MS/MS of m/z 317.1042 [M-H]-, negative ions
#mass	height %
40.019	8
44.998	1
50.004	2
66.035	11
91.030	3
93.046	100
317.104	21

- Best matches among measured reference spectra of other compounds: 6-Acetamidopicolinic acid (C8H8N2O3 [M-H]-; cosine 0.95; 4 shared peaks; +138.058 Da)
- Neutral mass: 318.1117
- Top-ranked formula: C18H14N4O2
- What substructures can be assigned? amide; benzene ring; pyridine
- Compound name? N-{2-[(2-pyridinylamino)carbonyl]phenyl}nicotinamide
- Identify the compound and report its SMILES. O=C(Nc1ccccc1C(=O)Nc1ccccn1)c1cccnc1
- Instrument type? Orbitrap ID-X, MSn scans merged into one pseudo-MS2
- Energy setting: stepped or merged NCE 20/30/40/60
